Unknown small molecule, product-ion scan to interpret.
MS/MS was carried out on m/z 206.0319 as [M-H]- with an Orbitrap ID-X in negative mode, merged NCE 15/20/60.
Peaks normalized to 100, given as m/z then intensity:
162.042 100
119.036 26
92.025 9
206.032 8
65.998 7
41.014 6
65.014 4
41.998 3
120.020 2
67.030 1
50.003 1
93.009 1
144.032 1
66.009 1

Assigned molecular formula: C7H5N5O3
Propose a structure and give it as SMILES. c1nc2[nH]c(N)nc(=O)c2nc1C(=O)O
Which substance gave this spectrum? pterin-6-carboxylic acid
